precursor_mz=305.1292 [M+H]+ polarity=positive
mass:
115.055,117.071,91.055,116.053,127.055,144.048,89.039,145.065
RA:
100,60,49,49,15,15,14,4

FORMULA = C19H16N2O2
SMILES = N#CCc1ccc(C(=O)NCCc2cc3ccccc3o2)cc1
INSTRUMENT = Bruker timsTOF Pro 2
COLLISION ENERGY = 60 eV
CCS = 179.0
